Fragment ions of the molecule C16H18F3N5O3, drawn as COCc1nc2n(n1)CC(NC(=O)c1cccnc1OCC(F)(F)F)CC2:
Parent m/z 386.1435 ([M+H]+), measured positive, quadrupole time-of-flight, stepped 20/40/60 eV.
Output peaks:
+ (below 5%): 176.0325 159.0924 96.0251. ++ (5-30%): 354.1180 204.0276. +++ (above 30% of base peak): 386.1445 134.0719.
CCS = 183.2
